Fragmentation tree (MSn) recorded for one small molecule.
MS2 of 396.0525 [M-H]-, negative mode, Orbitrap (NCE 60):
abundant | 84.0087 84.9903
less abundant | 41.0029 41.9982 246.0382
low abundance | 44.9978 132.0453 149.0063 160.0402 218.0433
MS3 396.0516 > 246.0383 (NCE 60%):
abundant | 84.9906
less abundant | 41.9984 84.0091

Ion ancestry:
C18H13F3NO4S- -(C2H5F3O4)-> C16H8NS-
Deduce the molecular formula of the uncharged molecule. C18H14F3NO4S
Q: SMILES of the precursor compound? C(NC(=O)c1ccc(OC(F)(F)F)cc1)C(O)c1ccc(-c2cccs2)o1
